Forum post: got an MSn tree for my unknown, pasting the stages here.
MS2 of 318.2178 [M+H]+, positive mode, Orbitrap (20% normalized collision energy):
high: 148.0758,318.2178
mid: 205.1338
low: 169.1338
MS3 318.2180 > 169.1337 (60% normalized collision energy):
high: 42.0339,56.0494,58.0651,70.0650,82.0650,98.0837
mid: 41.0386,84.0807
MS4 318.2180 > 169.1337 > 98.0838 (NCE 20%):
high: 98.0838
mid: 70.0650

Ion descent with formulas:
C18H28N3O2+ -(C9H11NO)-> C9H17N2O+ -(C4H7O)-> C5H10N2+
1. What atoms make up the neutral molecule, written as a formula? C18H27N3O2
2. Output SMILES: CN(C)c1cccc(C(=O)N2CCCN(C3CCOC3)CC2)c1
